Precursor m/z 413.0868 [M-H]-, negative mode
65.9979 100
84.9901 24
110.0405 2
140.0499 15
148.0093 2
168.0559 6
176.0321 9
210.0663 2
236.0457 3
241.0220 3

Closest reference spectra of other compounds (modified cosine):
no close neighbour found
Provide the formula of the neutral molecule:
C20H13F3N4O3
What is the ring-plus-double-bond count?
15
Which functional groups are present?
amide, benzene ring, pyridine, trifluoromethyl
What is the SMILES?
O=C(Cc1nnc(-c2ccc3ncccc3c2)o1)Nc1ccc(OC(F)(F)F)cc1
Instrument:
Orbitrap ID-X
Energy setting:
NCE 60%
